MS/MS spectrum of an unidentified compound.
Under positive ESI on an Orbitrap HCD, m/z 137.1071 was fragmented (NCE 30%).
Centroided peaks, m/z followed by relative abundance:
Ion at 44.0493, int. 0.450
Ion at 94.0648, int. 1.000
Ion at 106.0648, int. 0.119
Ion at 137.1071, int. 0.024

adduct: [M+H]+
formula: C8H12N2
name: betahistine
smiles: CNCCc1ccccn1
